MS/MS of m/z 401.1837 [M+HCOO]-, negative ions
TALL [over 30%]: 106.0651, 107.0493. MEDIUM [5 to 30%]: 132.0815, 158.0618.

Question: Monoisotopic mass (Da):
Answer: 356.1848
Question: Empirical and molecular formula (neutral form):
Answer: C19H24N4O3
Question: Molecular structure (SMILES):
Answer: COC1CC(CNC(=O)COc2ccccc2C)N(c2ccncn2)C1
Question: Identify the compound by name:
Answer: N-{[(2R,4R)-4-methoxy-1-(pyrimidin-4-yl)pyrrolidin-2-yl]methyl}-2-(2-methylphenoxy)acetamide
Question: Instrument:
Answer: Bruker timsTOF Pro 2
Question: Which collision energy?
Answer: 60 eV
Question: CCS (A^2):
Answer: 206.1
